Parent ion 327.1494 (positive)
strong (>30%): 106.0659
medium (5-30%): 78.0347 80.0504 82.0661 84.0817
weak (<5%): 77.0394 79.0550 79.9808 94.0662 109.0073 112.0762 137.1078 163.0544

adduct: [M+H]+
neutral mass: 326.1413
candidate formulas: C11H20F6N2O2 (-2.4 ppm), C12H27N2O4PS (-2.4 ppm), C14H22N4O3S (+2.6 ppm), C21H23ClO (-5.0 ppm); 43 CHNOPSFCl formulas within 10 ppm
formula: C14H22N4O3S
smiles: CC(c1ccccn1)N(C)C(=O)C1CCN(S(N)(=O)=O)CC1
instrument: Bruker timsTOF Pro 2
collision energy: 60 eV
ccs: 167.9
